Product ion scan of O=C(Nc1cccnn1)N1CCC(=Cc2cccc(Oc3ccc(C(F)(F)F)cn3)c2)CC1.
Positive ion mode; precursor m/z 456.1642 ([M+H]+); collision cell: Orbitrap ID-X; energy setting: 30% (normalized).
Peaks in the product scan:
BIG PEAKS (above 30% of base peak)	122.0344 [C5H4N3O+],335.1364 [C18H18F3N2O+]
MID-SIZE PEAKS (5-30%)	239.0889,240.0931,304.0945 [C17H13F3NO+],306.1094,333.1209 [C18H16F3N2O+],361.1151
SMALL PEAKS (below 5%)	82.0647 [C5H8N+],318.1106 [C18H15F3NO+],456.1672
